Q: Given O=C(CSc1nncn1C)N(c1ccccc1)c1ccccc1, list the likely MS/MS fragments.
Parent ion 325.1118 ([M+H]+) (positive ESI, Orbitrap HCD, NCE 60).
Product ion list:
128.027:100(C4H6N3S+) 180.081:62(C13H10N+) 55.029:59 156.022:48(C5H6N3OS+) 167.073:39(C12H9N+) 182.096:30(C13H12N+) 164.027:20 104.049:17(C7H6N+) 84.055:17(C3H6N3+) 136.009:15
116.027:14(C3H6N3S+) 132.044:13(C8H6NO+)
